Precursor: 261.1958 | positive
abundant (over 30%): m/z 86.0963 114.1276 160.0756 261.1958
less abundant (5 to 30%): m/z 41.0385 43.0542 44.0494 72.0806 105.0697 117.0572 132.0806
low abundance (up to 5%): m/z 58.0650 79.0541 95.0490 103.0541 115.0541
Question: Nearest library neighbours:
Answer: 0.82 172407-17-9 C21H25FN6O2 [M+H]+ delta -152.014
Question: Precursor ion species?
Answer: [M+H]+
Question: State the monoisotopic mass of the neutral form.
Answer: 260.1889
Question: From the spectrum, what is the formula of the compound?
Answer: C16H24N2O
Question: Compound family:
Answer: Indolines
Question: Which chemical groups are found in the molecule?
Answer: lactam, tertiary amine, benzene ring
Question: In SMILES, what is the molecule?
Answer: CCCN(CCC)CCc1cccc2c1CC(=O)N2
Question: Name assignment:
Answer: ropinirole
Question: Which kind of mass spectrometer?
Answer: Orbitrap ID-X, MSn scans merged into one pseudo-MS2
Question: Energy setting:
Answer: NCE 20/30/40/60 merged
